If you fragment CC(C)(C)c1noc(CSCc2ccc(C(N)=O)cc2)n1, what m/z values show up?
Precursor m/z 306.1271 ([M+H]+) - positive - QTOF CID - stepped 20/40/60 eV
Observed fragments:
- 77.039 ... 21 "C6H5+"
- 79.055 ... 6 "C6H7+"
- 105.034 ... 7 "C7H5O+"
- 106.065 ... 51 "C7H8N+"
- 107.050 ... 60 "C7H7O+"
- 121.011 ... 30 "C7H5S+"
- 134.060 ... 21 "C8H8NO+"
- 135.044 ... 88
- 149.006 ... 64 "C8H5OS+"
- 289.101 ... 100 "C15H17N2O2S+"
- 291.099 ... 7
